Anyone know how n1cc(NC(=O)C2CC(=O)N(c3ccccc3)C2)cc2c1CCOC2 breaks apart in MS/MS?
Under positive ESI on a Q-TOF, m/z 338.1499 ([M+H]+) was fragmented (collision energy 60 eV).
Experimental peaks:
77.0387:11
106.0653:49
121.0762:24
122.0606:12
147.0558:22
147.0918:8
151.0873:28
175.0874:100
177.0663:7
203.0825:28
205.0979:74
215.0824:12
CCS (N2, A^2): 186.2
